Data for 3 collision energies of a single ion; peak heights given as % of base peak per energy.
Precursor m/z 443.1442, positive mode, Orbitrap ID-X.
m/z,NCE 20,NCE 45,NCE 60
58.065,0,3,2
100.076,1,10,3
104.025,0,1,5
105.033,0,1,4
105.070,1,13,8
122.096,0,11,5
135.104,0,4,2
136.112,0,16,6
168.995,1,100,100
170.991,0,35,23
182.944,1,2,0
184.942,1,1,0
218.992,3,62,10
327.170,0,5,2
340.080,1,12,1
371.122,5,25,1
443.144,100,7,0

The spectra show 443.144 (C20H25F2N2O5S+) as the strongest signal at low energy, with 168.995 (C7H5O3S+) taking its place at high energy.
adduct	[M+H]+
fragments	218.992 C8H5F2O3S+; 170.991 C7H4FO2S+; 168.995 C7H5O3S+; 136.112 C9H14N+; 122.096 C8H12N+; 105.070 C8H9+
formula	C20H24F2N2O5S
smiles	CC1OC2(CC3CCC(C2)N3C(=O)c2ccccc2S(=O)(=O)C(F)F)CN(C)C1=O
